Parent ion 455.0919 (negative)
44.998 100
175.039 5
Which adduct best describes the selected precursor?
[M+HCOO]-
Formula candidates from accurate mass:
C21H18N2O5S (+0.1 ppm), C27H16F2S (-0.9 ppm), C14H18N8O3S2 (-1.5 ppm), C17H12ClFN10 (+4.4 ppm); 124 CHNOPSFCl formulas within 5 ppm
Which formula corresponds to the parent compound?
C21H18N2O5S
What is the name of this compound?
7-(2-{[5-(3-methoxyphenyl)-1,3,4-oxadiazol-2-yl]sulfanyl}ethoxy)-4-methyl-2H-chromen-2-one
Best-matching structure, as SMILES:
Cc1cc(=O)oc2cc(OCCSc3nnc(-c4cccc(OC)c4)o3)ccc12
Instrument:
Orbitrap ID-X
Which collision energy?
NCE 20
